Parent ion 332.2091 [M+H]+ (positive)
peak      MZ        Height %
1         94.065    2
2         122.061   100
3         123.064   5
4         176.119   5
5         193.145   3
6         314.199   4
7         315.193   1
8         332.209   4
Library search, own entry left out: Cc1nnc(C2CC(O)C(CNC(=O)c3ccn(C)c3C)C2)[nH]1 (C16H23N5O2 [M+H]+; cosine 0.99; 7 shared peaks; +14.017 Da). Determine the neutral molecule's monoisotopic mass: 331.2008. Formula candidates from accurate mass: C17H25N5O2 (+3.0 ppm), C17H33NOS2 (+4.4 ppm), C16H29NO6 (+7.1 ppm); 16 CHNOPSFCl formulas within 10 ppm. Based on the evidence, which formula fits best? C17H25N5O2. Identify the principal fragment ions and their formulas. 314.199 C17H24N5O+; 193.145 C10H17N4+; 176.119 C10H14N3+; 122.061 C7H8NO+. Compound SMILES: CCc1nnc(C2CC(O)C(CNC(=O)c3ccn(C)c3C)C2)[nH]1. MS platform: Bruker timsTOF Pro 2. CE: 20/40/60 eV combined. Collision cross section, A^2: 182.7.
